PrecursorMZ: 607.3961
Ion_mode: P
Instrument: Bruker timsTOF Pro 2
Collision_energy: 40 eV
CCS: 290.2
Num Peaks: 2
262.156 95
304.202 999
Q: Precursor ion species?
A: [2M+H]+
Q: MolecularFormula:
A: C17H25N3O2
Q: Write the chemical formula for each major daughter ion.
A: 304.202 C17H26N3O2+; 262.156 C14H20N3O2+
Q: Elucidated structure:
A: CC(C)Oc1cncc(C(=O)N2CCC3(CCCNC3)C2)c1
Q: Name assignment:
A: 2-[5-(propan-2-yloxy)pyridine-3-carbonyl]-2,7-diazaspiro[4.5]decane
